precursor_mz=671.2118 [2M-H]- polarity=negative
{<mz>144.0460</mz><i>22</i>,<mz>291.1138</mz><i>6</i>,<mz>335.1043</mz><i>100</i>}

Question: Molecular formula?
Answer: C19H16N2O4
Question: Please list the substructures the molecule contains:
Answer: carboxylic acid; amide; benzene ring
Question: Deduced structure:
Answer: C(=O)(NC(C)c1ncc(-c2ccccc2)o1)c1cccc(C(=O)O)c1
Question: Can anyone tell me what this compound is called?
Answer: 3-{[1-(5-phenyl-1,3-oxazol-2-yl)ethyl]carbamoyl}benzoic acid
Question: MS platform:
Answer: Bruker timsTOF Pro 2
Question: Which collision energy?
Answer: stepped 20/40/60 eV
Question: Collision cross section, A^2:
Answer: 247.1
